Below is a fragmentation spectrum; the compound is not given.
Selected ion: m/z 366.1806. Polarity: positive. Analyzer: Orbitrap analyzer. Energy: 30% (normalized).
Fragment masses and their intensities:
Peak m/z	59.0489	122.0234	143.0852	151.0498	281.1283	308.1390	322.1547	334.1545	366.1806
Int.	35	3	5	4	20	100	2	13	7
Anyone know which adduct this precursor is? [M+H]+. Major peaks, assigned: 334.1545 C20H20N3O2+; 308.1390 C18H18N3O2+; 281.1283 C17H17N2O2+; 143.0852 C11H11+; 59.0489 C3H7O+. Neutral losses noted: CH4O (methanol) to 334.1545. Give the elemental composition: C21H23N3O3. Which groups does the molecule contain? amide, methoxy, nitrile, benzene ring, pyridine, piperidine. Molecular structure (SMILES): COCCOc1cc(C(=O)N2CCC(C#N)(c3ccccc3)CC2)ccn1.
